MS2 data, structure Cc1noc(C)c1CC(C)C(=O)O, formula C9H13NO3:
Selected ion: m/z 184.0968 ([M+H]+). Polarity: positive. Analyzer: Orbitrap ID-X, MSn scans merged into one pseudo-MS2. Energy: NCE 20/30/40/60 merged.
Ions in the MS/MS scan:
**LARGE, over 30%** 184.097 43.018
**MEDIUM, 5 to 30%** 124.076 96.081 86.060 68.049 97.065 142.086 80.049 110.060 81.057 138.091 42.034 79.054 95.049
**SMALL, up to 5%** 106.065 82.065 87.044 41.038
